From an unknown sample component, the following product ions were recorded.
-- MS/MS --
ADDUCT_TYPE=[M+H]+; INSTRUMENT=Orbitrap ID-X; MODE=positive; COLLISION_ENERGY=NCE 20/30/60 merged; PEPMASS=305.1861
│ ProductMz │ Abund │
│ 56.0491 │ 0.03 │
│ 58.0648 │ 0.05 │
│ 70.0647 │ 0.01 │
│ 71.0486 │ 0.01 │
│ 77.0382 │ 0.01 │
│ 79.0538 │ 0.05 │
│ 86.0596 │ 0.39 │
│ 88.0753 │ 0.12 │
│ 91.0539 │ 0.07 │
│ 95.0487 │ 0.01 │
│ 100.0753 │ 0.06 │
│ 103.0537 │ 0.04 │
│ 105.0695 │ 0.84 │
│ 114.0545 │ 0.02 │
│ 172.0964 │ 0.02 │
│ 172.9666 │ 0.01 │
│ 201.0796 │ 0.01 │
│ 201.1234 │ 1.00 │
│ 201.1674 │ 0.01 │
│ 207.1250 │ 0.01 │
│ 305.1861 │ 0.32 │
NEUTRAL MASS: 304.1787
FRAGMENTS: 201.1234 C9H17N2O3+; 105.0695 C8H9+; 100.0753 C5H10NO+; 91.0539 C7H7+; 88.0753 C4H10NO+; 86.0596 C4H8NO+; 79.0538 C6H7+; 58.0648 C3H8N+
FORMULA: C17H24N2O3
GROUPS: amide, tertiary amine, benzene ring, morpholine
SMILES: CC(c1ccccc1)N1CCOC(C(=O)N2CCOCC2)C1
